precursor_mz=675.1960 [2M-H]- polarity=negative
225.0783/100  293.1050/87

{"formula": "C17H14N4O4", "precursor_ion": "C34H27N8O8-", "smiles": "O=C(O)c1ccc(C(=O)Nc2cccc(-c3nc(C4CC4)n[nH]3)c2)o1", "name": "5-{[3-(3-cyclopropyl-1H-1,2,4-triazol-5-yl)phenyl]carbamoyl}furan-2-carboxylic acid", "instrument": "Bruker timsTOF Pro 2", "collision_energy": "60 eV", "ccs": "269.2"}
